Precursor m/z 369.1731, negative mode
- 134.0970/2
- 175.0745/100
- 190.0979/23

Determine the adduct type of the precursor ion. [M-H]-
Formula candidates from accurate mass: C20H23FN4O2 (-0.3 ppm), C12H25ClF2N8O (-1.1 ppm), C14H29Cl2FN6 (-3.0 ppm), C15H23F5N4O (+3.2 ppm), C15H26N6O3S (+4.5 ppm); 32 CHNOPSFCl formulas within 5 ppm
What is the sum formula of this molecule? C20H23FN4O2
Can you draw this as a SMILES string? Cc1nc2c(c(C)c1CC(=O)NC(C)(C)c1ccc(F)cc1)c(=O)[nH]n2C
Which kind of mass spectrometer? Orbitrap ID-X
Collision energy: 45% (normalized)
